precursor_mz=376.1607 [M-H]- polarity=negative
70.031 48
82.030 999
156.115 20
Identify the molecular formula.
C15H22F3N5O3
What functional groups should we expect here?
amide; imide; tertiary amine; urea; piperazine; trifluoromethyl
Structure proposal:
Cc1cc(CN2CCN(C(C)C(=O)NC(=O)NCC(F)(F)F)CC2)no1
MS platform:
Bruker timsTOF Pro 2
CE:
60 eV
Collision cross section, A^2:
191.5
